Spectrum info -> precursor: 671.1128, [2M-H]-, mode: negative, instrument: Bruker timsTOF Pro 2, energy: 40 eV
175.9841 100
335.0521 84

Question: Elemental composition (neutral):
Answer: C15H16N2O3S2
Question: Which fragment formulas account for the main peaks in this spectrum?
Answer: 175.9841 C5H6NO2S2-
Question: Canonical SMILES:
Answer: CNS(=O)(=O)c1csc(C(=O)NC2(c3ccccc3)CC2)c1
